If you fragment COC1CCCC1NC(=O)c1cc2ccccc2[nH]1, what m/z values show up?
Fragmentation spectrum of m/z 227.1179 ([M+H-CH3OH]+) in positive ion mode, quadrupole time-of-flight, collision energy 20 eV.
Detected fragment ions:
84.0817,0.088;118.0655,0.197;144.0451,0.666;161.0713,0.316;227.1184,1.000
Collision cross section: 152.4
